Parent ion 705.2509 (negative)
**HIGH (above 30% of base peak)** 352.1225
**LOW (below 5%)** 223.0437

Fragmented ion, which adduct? [2M-H]-
Chemical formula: C17H23NO5S
What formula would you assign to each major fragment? 352.1225 C17H22NO5S-
Detected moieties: carboxylic acid; amide; sulfone; benzene ring; piperidine
Connectivity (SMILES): O=C(O)C1CCCN(C(=O)CS(=O)(=O)CCCc2ccccc2)C1
Which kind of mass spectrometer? Bruker timsTOF Pro 2
Collision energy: 20 eV
Collision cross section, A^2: 255.1
